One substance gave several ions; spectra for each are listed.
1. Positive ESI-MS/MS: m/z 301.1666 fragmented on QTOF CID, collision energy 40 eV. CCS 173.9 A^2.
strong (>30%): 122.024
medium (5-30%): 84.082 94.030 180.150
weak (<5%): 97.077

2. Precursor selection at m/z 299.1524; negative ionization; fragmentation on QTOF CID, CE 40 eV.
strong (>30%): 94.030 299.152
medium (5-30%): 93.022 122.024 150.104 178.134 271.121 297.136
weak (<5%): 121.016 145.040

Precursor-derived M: 300.1593 from 301.1666 as [M+H]+, 300.1597 from 299.1524 as [M-H]-.
FORMULA: C16H20N4O2
FRAGMENTS: from the [M+H]+ precursor, 180.150 C10H18N3+; 122.024 C6H4NO2+; 97.077 C5H9N2+; 94.030 C5H4NO+; 84.082 C5H10N+
SMILES: CCn1cc(C2CCN(C(=O)c3cccnc3O)CC2)cn1
